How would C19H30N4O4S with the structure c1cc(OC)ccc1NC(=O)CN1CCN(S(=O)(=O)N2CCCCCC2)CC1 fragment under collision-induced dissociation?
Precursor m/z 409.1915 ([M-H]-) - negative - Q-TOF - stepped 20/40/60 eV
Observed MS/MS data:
107.038 / 2%
125.072 / 12% "C6H9N2O-"
134.025 / 40% "C7H4NO2-"
217.086 / 15%
232.110 / 44% "C12H14N3O2-"
310.086 / 20% "C13H16N3O4S-"
409.193 / 100% "C19H29N4O4S-"
CCS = 192.7
